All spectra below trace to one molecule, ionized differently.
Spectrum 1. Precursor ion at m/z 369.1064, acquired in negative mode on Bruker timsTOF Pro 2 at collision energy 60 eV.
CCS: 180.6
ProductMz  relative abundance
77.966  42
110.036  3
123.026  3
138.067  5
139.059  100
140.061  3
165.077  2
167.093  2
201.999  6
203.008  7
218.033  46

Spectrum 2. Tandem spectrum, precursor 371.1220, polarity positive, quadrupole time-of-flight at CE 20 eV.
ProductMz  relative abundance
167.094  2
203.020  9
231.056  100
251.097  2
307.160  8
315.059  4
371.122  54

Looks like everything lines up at 370.1137 from 369.1064 as [M-H]-; 370.1147 from 371.1220 as [M+H]+ neutral.
Elemental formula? C15H22N4O3S2
Identify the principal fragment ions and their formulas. from the [M-H]- precursor, 218.033 C8H12NO2S2-; 201.999 C7H8NO2S2-; 139.059 C8H11S-; 138.067 C6H8N3O-; 77.966 NO2S-
Q: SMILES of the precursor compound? CC(C)(C)c1ccc(S(=O)(=O)N2CCC(c3nc(=O)[nH][nH]3)CC2)s1
